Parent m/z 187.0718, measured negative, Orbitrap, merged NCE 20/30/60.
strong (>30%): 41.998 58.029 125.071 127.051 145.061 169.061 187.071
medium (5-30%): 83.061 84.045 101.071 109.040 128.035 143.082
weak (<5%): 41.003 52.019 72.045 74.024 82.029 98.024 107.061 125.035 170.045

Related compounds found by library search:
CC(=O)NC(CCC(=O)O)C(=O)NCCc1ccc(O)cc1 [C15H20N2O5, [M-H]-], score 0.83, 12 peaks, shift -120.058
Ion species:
[M-H]-
Based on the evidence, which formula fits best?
C7H12N2O4
Diagnostic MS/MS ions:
41.998 = cyanate
Chemical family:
Organic acids and derivatives > Carboxylic acids and derivatives > Amino acids, peptides, and analogues
SMILES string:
C(C)(=O)NC(CCC(N)=O)C(=O)O
What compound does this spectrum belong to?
N-Acetyl-L-glutamine
In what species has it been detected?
Caenorhabditis elegans
